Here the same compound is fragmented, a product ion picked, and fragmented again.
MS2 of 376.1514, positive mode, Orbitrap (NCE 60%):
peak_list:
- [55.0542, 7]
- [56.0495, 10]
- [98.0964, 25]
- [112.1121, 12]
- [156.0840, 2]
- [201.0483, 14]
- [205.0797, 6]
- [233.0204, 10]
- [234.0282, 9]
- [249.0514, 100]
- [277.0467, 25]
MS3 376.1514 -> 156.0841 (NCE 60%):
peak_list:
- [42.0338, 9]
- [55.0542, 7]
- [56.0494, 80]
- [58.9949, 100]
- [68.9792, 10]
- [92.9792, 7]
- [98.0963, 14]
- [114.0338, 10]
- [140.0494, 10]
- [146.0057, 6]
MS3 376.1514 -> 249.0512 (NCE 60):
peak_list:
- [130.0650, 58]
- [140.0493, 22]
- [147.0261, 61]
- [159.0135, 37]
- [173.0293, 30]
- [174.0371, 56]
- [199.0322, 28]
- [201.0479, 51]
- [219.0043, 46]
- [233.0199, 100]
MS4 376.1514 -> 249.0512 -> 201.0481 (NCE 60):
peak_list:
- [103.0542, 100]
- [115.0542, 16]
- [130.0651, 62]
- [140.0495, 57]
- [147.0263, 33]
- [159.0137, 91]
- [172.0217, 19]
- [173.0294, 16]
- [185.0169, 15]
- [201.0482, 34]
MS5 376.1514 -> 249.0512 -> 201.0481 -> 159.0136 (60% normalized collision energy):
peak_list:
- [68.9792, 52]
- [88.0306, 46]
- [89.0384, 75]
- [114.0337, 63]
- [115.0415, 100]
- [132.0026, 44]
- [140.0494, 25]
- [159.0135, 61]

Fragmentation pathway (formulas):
C19H26N3OS2+ -(C11H12N2OS)-> C8H14NS+
C19H26N3OS2+ -(C7H13NO)-> C12H13N2S2+ -(CH4S)-> C11H9N2S+ -(C2H4N)-> C9H5NS+
{"adduct": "[M+H]+", "formula": "C19H25N3OS2", "smiles": "C1CN(C(=O)CSc2ncnc3sc4c(c23)CCC(C)C4)CCC1C"}
